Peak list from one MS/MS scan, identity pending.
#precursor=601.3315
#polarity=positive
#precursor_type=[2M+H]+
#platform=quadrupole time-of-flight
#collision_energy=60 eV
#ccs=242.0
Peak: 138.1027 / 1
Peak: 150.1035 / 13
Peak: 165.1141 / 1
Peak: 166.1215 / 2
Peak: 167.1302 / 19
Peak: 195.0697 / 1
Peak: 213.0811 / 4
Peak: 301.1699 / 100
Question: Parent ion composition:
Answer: C26H49N8O4S2+
Question: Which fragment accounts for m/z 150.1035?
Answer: C8H12N3+
Question: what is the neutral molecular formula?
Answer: C13H24N4O2S
Question: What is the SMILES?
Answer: CC(C)(C)CS(=O)(=O)NCc1nnc2n1CCCCC2
